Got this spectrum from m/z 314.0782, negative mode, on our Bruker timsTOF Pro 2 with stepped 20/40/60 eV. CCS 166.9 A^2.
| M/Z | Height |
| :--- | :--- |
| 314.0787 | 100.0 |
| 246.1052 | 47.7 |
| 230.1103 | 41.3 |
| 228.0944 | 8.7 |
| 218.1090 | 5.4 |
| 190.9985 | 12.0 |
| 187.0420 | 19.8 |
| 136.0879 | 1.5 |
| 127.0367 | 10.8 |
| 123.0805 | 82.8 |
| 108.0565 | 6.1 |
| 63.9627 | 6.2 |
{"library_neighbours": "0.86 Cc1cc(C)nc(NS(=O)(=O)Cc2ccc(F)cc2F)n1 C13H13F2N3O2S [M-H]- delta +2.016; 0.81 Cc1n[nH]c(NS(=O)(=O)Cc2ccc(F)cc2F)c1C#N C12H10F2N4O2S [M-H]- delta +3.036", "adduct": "[M-H]-", "neutral_mass": "315.0853", "formula": "C13H15F2N3O2S", "fragments": "190.9985 C7H5F2O2S-, 127.0367 C7H5F2-, 108.0565 C5H6N3-, 63.9627 O2S-", "groups": "sulfonamide; benzene ring; pyrazole; aryl fluoride", "smiles": "CC(C)c1cc(NS(=O)(=O)Cc2ccc(F)cc2F)[nH]n1"}
